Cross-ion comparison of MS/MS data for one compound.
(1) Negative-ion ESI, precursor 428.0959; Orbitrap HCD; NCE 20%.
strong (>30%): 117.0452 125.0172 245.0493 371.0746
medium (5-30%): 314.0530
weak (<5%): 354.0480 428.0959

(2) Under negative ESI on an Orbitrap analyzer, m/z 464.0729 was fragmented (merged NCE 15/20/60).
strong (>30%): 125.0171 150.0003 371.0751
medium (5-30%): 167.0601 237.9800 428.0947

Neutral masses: 429.1032 from 428.0959 as [M-H]-; 429.1035 from 464.0729 as [M+Cl]-.
{"formula": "C18H19N7O2S2", "fragments": "from the [M+Cl]- precursor, 371.0751 C16H15N6OS2-", "smiles": "CNC(=O)NC(=O)CSc1nnc(CSc2ccc(C)nn2)n1-c1ccccc1"}
